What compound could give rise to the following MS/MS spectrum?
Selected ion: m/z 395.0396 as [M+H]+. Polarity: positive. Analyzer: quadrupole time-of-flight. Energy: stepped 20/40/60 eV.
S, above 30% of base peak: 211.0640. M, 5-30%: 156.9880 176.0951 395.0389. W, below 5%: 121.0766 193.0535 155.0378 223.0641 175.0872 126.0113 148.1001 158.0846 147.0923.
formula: C18H16Cl2N2O2S
smiles: O=C(CSc1ccccc1Cl)Nc1cc(N2CCCC2=O)ccc1Cl
